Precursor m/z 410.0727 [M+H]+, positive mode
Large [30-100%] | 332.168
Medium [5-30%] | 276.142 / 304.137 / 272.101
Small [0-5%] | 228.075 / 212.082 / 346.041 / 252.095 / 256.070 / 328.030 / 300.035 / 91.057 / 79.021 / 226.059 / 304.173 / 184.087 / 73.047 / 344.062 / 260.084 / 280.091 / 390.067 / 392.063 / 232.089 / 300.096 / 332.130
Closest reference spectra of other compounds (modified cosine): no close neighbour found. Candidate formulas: C14H15F3N3O6P (+0.9 ppm), C12H17F5N3O3PS (+1.4 ppm), C18H15Cl2F2N5 (-4.5 ppm); 116 CHNOPSFCl formulas within 5 ppm. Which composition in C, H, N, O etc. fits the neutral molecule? C14H15F3N3O6P. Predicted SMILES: O=c1[nH]c2cc(C(F)(F)F)c(N3CCOCC3)cc2n(CP(=O)(O)O)c1=O. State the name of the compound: Fanapanel. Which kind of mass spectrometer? Orbitrap ID-X. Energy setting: NCE 45.
